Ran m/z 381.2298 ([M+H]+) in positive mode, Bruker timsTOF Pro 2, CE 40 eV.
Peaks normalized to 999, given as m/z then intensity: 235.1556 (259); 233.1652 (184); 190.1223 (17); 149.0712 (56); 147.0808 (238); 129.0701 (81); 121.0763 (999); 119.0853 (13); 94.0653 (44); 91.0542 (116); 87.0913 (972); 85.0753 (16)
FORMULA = C22H28N4O2
SMILES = O=C(CCCc1ccccc1)N1CCN(C(=O)C2CCc3cn[nH]c3C2)CC1
